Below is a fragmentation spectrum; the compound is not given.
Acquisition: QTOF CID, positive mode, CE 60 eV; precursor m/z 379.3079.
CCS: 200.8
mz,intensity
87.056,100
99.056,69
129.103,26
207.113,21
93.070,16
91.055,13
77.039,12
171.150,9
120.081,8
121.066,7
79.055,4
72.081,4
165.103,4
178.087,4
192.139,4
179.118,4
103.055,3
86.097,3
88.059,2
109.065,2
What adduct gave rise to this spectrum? [M+H]+
MONOISOTOPIC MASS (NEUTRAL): 378.2995
Which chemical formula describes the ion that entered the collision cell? C21H39N4O2+
Which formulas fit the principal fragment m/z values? 207.113 C11H15N2O2+; 171.150 C9H19N2O+; 129.103 C6H13N2O+; 99.056 C4H7N2O+; 93.070 C7H9+; 91.055 C7H7+; 87.056 C3H7N2O+; 77.039 C6H5+
Annotate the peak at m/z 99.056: C4H7N2O+
Chemical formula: C21H38N4O2
In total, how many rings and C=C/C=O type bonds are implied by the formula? 5
Annotated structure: CC(C)N(CCNC(=O)N1CCC2(CC1)CC2C(=O)N(C)C1CC1)C(C)C
